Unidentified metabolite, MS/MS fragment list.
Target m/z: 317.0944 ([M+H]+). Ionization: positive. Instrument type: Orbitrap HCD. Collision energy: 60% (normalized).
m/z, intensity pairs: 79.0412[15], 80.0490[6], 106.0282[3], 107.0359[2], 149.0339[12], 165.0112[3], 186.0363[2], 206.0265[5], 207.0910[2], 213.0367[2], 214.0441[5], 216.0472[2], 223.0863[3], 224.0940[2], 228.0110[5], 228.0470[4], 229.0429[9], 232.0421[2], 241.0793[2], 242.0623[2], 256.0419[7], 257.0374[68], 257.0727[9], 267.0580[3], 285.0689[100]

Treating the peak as [M+H]+ leaves a neutral of 317.0944 - 1.0073 = 316.0871 Da.
32 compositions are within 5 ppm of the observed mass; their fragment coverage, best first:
C16H16N2O3S -3.3 ppm, 100%
C11H17ClN6OS -0.6 ppm, 93%
C10H15F3N2O6 -3.5 ppm, 91%
m/z 257.0727: C14H13N2OS+ (C16H16N2O3S); unassigned (C11H17ClN6OS).
best_formula=C16H16N2O3S ppm_error=-3.3 rdbe=10
Diagnostic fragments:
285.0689 C15H13N2O2S+, loss of methanol (CH4O)
257.0727 C14H13N2OS+, loss of C2H4O2
257.0374 C13H9N2O2S+, loss of C3H8O
229.0429 C12H9N2OS+, loss of C4H8O2
79.0412 C5H5N+, loss of C11H12NO3S
Substructure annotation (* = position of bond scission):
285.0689 *C(=O)c1c(NC(=O)c2ccncc2)sc2c1CCCC2
257.0727 *c1c(NC(=O)c2ccncc2)sc2c1CCCC2
79.0412 *c1ccncc1
The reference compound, COC(=O)c1c(NC(=O)c2ccncc2)sc2c1CCCC2, has the formula C16H16N2O3S.
